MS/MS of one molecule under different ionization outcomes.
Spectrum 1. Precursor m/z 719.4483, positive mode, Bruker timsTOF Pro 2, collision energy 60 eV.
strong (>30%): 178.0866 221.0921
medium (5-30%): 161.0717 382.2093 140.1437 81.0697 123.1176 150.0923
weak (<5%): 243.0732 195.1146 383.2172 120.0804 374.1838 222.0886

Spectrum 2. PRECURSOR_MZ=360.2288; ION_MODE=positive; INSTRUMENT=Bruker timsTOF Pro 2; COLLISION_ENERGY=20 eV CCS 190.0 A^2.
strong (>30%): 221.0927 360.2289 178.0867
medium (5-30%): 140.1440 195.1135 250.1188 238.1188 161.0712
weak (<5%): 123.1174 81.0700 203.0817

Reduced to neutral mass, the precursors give 359.2205 from 719.4483 as [2M+H]+; 359.2215 from 360.2288 as [M+H]+.
Which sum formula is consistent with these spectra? C20H29N3O3
Exercise: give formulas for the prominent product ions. from the [2M+H]+ precursor, 221.0921 C11H13N2O3+, 178.0866 C10H12NO2+, 161.0717 C9H9N2O+, 140.1437 C9H18N+, 81.0697 C6H9+
Deduced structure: COCC(=O)Nc1cccc(CNC(=O)N2CC3CCCCCCC32)c1
